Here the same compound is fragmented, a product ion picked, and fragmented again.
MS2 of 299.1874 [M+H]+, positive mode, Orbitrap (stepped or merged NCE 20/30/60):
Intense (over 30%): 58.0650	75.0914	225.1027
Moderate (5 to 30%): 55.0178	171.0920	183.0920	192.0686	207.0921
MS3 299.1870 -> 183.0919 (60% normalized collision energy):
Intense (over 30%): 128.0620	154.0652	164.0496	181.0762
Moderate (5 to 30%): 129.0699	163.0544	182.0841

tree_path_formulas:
C17H23N4O+ -(C5H12N2O)-> C12H11N2+
1. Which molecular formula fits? C17H22N4O
2. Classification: Substituted pyrroles
3. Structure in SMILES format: c1cc(NC(=O)C=C)cc(-c2c[nH]cc2CN(C)CCN)c1
